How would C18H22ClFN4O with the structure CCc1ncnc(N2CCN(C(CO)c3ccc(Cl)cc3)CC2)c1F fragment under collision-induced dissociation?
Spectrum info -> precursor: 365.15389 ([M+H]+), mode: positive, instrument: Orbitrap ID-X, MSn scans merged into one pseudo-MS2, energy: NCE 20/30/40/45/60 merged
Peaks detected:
365.15323=0.24; 211.13539=1.00; 168.09314=0.55
155.02575=0.66; 137.01518=0.56; 119.04907=0.19
102.04630=0.20; 91.05412=0.36
